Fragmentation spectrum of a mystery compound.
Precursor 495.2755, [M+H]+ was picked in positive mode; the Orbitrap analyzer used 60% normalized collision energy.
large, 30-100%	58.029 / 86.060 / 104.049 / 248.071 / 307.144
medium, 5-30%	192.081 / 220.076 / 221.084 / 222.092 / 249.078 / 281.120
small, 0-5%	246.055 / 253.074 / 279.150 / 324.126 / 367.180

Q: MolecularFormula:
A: C31H34N4O2
Q: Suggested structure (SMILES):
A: O=C(c1ccc2c(C(=Nc3ccc(CN4CCCCC4)cc3)c3ccccc3)c(O)[nH]c2c1)N(C)CC
